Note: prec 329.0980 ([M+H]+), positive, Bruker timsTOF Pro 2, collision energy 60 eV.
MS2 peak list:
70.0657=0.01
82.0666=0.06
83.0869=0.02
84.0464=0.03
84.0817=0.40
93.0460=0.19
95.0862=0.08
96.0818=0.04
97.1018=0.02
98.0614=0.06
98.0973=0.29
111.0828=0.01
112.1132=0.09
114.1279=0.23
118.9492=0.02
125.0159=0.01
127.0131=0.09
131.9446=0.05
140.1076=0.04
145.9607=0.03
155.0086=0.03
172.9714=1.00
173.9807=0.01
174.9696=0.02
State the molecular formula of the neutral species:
C13H21BrN4O
Best-matching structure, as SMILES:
CC1CCCN(C(=O)NCc2nn(C)cc2Br)CC1
